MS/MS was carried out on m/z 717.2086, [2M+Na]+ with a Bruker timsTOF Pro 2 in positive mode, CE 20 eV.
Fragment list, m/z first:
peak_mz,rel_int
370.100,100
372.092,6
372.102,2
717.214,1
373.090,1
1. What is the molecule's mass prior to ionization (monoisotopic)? 347.1104
2. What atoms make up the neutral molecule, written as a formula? C17H18FN3O2S
